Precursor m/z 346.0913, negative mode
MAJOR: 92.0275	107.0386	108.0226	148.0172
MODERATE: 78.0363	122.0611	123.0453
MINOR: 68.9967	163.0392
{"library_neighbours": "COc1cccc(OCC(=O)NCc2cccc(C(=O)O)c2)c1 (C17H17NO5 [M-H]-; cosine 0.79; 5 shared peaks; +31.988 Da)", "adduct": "[M-H]-", "neutral_mass": "347.0981", "candidate_formulas": "C19H11F2N5 (+0.9 ppm), C15H16F3NO5 (+1.5 ppm), C12H17F4NO6 (-1.8 ppm), C12H14N9O2P (-6.4 ppm); 86 CHNOPSFCl formulas within 10 ppm", "formula": "C15H16F3NO5", "smiles": "COc1cccc(OCC(=O)N2CCC(C(=O)O)(C(F)(F)F)C2)c1", "instrument": "Bruker timsTOF Pro 2", "collision_energy": "60 eV", "ccs": "168.2"}
